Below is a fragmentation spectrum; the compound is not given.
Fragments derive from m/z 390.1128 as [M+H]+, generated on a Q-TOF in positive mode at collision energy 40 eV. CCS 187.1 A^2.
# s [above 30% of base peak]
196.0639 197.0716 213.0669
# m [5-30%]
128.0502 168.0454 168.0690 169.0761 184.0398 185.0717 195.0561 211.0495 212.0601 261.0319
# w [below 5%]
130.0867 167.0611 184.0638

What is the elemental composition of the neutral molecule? C18H19N3O5S. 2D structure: COC1COCC1N(C)S(=O)(=O)c1cnc2onc(-c3ccccc3)c2c1. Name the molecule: rac-N-[(3R,4R)-4-methoxyoxolan-3-yl]-N-methyl-3-phenyl-[1,2]oxazolo[5,4-b]pyridine-5-sulfonamide.
